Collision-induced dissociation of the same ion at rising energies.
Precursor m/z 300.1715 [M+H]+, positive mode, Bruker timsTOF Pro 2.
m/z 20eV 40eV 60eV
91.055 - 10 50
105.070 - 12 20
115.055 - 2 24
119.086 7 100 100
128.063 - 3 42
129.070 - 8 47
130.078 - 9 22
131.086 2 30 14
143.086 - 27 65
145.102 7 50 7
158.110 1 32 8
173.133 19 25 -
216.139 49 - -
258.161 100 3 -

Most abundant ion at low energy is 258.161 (C15H20N3O+); at high energy it is 119.086 (C9H11+).
- Fragment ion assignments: 258.161 C15H20N3O+, 216.139 C14H18NO+, 173.133 C13H17+, 158.110 C12H14+, 145.102 C11H13+, 143.086 C11H11+, 131.086 C10H11+, 130.078 C10H10+
- Chemical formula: C17H21N3O2
- Structure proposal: Cc1cc(C)cc(C2CCN(C(=O)c3noc(C)n3)CC2)c1
